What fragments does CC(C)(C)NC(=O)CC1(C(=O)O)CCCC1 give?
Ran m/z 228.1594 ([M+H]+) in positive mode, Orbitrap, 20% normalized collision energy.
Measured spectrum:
strong (>30%): 154.086 210.149
medium (5-30%): 126.091 228.159
weak (<5%): 127.075 57.070 172.097 74.096
